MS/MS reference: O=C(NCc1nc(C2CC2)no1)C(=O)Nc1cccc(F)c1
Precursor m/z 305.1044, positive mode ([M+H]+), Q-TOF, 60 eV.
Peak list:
strong (>30%): 83.029 95.029 [C6H4F+] 110.040 [C6H5FN+]
medium (5-30%): 74.015 75.023 [C6H3+] 138.036 [C7H5FNO+]
weak (<5%): 92.051 109.051 112.054 [C6H7FN+] 138.032
CCS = 176.1
